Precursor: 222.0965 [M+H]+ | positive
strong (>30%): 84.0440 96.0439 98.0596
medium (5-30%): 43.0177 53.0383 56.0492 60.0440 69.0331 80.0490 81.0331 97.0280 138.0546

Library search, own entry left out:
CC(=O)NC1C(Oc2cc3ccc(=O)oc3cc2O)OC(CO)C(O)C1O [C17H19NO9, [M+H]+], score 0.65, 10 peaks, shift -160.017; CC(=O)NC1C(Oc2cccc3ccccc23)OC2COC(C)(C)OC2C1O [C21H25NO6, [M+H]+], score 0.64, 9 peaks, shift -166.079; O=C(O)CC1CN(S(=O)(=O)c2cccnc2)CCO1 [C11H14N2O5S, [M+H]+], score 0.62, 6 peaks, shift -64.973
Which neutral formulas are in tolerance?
C7H10F3N5 (+1.8 ppm), C9H16FNO2S (+2.9 ppm), C8H15NO6 (-3.2 ppm)
Chemical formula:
C8H15NO6
Predicted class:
Organic oxygen compounds > Organooxygen compounds
Best-matching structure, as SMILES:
CC(=O)NC(C=O)C(O)C(O)C(O)CO
Taxa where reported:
Phaseolus vulgaris, Homo sapiens
Which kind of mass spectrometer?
Orbitrap ID-X
Collision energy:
NCE 60
